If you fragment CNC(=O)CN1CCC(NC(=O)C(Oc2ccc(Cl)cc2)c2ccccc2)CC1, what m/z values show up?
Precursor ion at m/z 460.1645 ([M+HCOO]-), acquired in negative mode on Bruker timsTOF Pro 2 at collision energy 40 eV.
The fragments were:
105.034   7 (C7H5O-), 111.000   28 (C6H4Cl-), 126.011   80, 126.995   52 (C6H4ClO-), 138.995   5 (C7H4ClO-), 153.103   9 (C8H13N2O-), 280.122   100 (C14H19ClN3O-)
CCS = 213.4
